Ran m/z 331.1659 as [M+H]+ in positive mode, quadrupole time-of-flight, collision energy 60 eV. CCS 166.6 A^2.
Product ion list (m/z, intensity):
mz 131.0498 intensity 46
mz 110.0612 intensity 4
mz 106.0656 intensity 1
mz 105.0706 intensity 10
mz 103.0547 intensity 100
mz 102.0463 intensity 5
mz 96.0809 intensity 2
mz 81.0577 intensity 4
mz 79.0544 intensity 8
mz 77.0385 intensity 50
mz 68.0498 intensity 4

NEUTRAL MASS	330.1580
PRECURSOR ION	C18H23N2O4+
FORMULA	C18H22N2O4
RDBE	9
SMILES	O=C(NCCc1ccc(C(=O)O)cc1)C(C)Cc1c(C)noc1C
